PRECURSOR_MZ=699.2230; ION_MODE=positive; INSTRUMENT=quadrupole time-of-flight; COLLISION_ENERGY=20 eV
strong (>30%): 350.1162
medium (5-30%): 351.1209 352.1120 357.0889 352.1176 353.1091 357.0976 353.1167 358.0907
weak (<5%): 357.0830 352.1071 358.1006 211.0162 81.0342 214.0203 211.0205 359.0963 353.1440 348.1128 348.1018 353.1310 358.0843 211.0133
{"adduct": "[2M+H]+", "formula": "C18H20ClNO4", "smiles": "C#CC(NC(=O)c1cc(Cl)c2c(c1)OCCCO2)C1CCOCC1"}
